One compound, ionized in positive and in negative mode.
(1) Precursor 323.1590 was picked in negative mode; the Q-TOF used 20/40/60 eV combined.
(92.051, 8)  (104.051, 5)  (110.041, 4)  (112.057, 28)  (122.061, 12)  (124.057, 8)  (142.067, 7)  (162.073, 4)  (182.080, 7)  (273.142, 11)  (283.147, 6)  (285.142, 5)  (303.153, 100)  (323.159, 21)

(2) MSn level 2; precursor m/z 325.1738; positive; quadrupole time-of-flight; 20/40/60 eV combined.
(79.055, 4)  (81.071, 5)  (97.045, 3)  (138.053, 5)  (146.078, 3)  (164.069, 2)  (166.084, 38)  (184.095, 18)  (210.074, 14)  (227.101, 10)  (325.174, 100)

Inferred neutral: 324.1663 from 323.1590 as [M-H]-; 324.1665 from 325.1738 as [M+H]+
From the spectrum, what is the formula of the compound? C14H23F3N2O3
Major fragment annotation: from the [M+H]+ precursor, 227.101 C8H14F3N2O2+, 210.074 C8H11F3NO2+, 184.095 C7H13F3NO+, 166.084 C7H11F3N+, 138.053 C5H7F3N+
Substance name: rac-N-[(2R,3S)-2-ethyloxolan-3-yl]-3-(hydroxymethyl)-4-(trifluoromethyl)piperidine-1-carboxamide
Q: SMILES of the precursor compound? CCC1OCCC1NC(=O)N1CCC(C(F)(F)F)C(CO)C1
